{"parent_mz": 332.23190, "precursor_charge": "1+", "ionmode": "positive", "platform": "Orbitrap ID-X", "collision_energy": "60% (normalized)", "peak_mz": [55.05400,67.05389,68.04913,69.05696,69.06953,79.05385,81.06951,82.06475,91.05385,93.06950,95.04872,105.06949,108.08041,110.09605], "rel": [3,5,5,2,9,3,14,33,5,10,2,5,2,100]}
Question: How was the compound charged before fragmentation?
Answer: [M+H]+
Question: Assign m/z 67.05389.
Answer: C5H7+
Question: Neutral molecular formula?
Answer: C19H29N3O2
Question: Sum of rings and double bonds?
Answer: 7
Question: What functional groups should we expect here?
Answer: amide; secondary amine; benzene ring; pyrrolidine
Question: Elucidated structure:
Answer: CCOCc1ccc(CNC(=O)CNC2CCNC23CCC3)cc1
